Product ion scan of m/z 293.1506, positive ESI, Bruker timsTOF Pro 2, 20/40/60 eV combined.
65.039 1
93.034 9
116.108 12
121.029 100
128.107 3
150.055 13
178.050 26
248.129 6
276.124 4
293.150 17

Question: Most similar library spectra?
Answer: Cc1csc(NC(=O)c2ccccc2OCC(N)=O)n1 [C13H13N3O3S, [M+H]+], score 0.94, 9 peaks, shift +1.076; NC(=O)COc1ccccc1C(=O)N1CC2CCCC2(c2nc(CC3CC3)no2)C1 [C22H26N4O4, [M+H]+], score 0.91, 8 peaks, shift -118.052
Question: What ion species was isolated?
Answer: [M+H]+
Question: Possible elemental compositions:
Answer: C8H17F5N6 (-0.6 ppm), C8H20N8O2S (+1.1 ppm), C15H20N2O4 (+3.5 ppm), C6H19F3N8S (+9.5 ppm); 24 CHNOPSFCl formulas within 10 ppm
Question: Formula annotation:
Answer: C15H20N2O4
Question: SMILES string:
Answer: CC1COCCN(C(=O)c2ccccc2OCC(N)=O)C1
